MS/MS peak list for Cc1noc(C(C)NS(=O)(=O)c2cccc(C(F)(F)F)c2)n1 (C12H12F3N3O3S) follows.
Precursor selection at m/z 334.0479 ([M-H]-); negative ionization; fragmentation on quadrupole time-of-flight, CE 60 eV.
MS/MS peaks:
ions:
- [63.9623, 2, "O2S-"]
- [126.0344, 41]
- [145.0266, 100, "C7H4F3-"]
- [146.0419, 3]
- [159.0429, 74]
- [161.0227, 7]
- [186.0167, 8]
- [208.9862, 6]
- [208.9923, 2]
CCS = 165.7
